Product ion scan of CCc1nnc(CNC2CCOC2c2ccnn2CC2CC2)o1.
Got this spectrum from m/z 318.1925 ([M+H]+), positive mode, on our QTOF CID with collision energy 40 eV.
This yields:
81.045 41
95.061 12
99.056 100
107.061 22
109.076 17
119.061 24
121.077 20
122.072 19
131.061 18
133.077 10
134.072 11
135.091 27
136.088 33
137.071 16
138.103 18
148.088 64
153.103 27
160.087 10
166.098 11
220.145 9
